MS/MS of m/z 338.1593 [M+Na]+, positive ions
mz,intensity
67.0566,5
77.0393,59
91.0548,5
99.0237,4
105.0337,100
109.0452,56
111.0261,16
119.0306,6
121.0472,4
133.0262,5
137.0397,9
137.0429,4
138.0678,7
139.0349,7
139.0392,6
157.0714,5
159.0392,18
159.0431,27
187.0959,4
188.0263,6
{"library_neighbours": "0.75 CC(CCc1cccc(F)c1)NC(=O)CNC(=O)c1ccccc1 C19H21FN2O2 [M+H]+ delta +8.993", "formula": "C16H21N5O2", "precursor_ion": "C16H21N5NaO2+", "fragments": "187.0959 C8H12N4Na+; 139.0392 C8H6NNa+; 138.0678 C6H8N3O+; 137.0429 C3H6N4NaO+; 105.0337 C7H5O+; 77.0393 C6H5+; 67.0566 C5H7+", "diagnostic_ions": "105.0337 = benzoyl; 77.0393 = phenyl", "smiles": "COCCn1nnc(C2(NC(=O)c3ccccc3)CCCC2)n1", "instrument": "Bruker timsTOF Pro 2", "collision_energy": "60 eV", "ccs": "181.5"}
